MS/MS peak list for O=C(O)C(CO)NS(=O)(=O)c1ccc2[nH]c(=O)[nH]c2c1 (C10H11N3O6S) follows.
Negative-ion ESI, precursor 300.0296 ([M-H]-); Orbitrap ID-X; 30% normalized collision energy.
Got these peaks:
**Tall [>30%]** 197.0019
**Medium [5-30%]** 133.0402,238.0285
**Short [<5%]** 212.0129
